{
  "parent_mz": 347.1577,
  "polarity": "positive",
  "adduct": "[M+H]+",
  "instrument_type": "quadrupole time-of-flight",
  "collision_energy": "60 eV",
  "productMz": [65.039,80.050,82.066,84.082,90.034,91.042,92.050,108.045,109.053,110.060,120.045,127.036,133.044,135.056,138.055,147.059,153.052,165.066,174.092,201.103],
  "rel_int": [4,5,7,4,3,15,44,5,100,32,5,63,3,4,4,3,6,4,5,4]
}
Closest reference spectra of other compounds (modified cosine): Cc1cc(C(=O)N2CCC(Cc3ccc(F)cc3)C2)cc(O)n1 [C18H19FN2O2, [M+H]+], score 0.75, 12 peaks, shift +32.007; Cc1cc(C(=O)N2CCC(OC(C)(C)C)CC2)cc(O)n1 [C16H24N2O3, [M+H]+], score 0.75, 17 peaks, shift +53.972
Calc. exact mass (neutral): 346.1493
Candidate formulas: C16H21F3N2O3 (0.0 ppm), C19H20F2N2O2 (+3.3 ppm), C24H23Cl (+4.6 ppm), C11H24F2N4O4S (+5.2 ppm); 67 CHNOPSFCl formulas within 10 ppm
Neutral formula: C19H20F2N2O2
Which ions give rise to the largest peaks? 153.052 C9H7F2+; 127.036 C7H5F2+; 120.045 C7H6NO+; 110.060 C6H8NO+; 109.053 C6H7NO+; 92.050 C6H6N+; 91.042 C6H5N+; 82.066 C5H8N+
What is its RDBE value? 10
What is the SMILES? Cc1cc(C(=O)N2CCC(Cc3ccc(F)c(F)c3)CC2)cc(O)n1
